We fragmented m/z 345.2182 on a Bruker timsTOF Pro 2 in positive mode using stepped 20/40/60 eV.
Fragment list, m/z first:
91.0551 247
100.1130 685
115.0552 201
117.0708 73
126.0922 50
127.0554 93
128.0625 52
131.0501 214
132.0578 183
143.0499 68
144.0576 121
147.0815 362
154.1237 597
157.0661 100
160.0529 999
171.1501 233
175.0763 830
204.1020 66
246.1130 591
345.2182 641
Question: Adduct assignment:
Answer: [M+H]+
Question: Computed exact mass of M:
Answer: 344.2100
Question: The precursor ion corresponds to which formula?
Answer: C20H29N2O3+
Question: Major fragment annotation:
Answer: 246.1130 C14H16NO3+, 175.0763 C11H11O2+, 171.1501 C9H19N2O+, 160.0529 C10H8O2+, 154.1237 C9H16NO+, 147.0815 C10H11O+, 100.1130 C6H14N+, 91.0551 C7H7+
Question: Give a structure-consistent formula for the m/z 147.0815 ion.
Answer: C10H11O+
Question: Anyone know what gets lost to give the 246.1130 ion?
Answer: C6H13N
Question: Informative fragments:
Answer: 91.0551 = benzyl/tropylium
Question: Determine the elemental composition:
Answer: C20H28N2O3
Question: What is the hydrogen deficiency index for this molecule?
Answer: 8
Question: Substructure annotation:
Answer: amide, methoxy, benzene ring
Question: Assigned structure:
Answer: c1ccc(OC)c(C2CC2C(=O)NCCC(=O)N2CCCCCC2)c1
